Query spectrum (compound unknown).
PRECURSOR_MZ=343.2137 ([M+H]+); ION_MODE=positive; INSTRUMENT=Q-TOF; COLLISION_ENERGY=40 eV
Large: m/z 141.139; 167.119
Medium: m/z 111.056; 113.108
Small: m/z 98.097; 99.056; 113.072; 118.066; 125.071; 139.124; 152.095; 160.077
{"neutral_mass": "342.2056", "precursor_ion": "C19H27N4O2+", "fragments": "167.119 C9H15N2O+, 141.139 C8H17N2+, 113.108 C6H13N2+", "formula": "C19H26N4O2", "rdbe": "9", "groups": "lactam; tertiary amine; urea; benzene ring; pyrrolidine", "smiles": "CN1C2CCC1CN(C(=O)NCC1CC(=O)Nc3ccccc31)CC2"}
